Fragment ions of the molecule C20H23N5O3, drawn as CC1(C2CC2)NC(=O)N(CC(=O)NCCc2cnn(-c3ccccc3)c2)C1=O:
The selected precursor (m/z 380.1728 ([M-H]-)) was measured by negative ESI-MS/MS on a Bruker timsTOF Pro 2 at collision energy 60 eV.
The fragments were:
data = [
    (99.020,100),
    (169.078,61),
    (153.067,40),
    (186.104,35),
    (157.078,24),
    (92.052,22),
    (137.035,15),
    (118.066,13),
    (93.045,8),
    (177.030,8),
    (167.086,7),
    (269.109,7)
]
Ion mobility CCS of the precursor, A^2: 187.9
